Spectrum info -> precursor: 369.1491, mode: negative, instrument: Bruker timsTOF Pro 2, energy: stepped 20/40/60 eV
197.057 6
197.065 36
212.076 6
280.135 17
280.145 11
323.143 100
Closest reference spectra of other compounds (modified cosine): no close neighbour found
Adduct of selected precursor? [M+HCOO]-
Monoisotopic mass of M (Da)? 324.1508
Neutral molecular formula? C16H24N2O3S
Which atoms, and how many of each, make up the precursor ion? C17H25N2O5S-
Structure, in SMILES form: CC1CN(S(=O)(=O)c2ccc(C(C)(C)C)cc2)CC1C(N)=O
